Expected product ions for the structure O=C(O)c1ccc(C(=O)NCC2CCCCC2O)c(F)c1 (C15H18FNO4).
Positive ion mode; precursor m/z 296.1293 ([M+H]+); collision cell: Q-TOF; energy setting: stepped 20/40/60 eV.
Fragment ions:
67.055 (32), 83.030 (170), 93.071 (22), 95.086 (231), 139.019 (82), 167.014 (999), 184.041 (270), 196.041 (163), 278.119 (463)
Ion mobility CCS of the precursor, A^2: 169.3
